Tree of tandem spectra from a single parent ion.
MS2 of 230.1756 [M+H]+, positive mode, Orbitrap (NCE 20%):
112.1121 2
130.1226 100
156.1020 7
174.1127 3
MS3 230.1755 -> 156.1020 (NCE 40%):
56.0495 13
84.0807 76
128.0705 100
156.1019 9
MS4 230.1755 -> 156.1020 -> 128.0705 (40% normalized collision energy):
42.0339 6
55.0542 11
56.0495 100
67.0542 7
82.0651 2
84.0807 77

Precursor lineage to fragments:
C12H24NO3+ -(C4H10O)-> C8H14NO2+ -(C2H4)-> C6H10NO2+
Formula	C12H23NO3
Class	Piperidinecarboxylic acids and derivatives
Smiles	CCC(C)OC(=O)N1CCCCC1CCO
Name	Icaridin
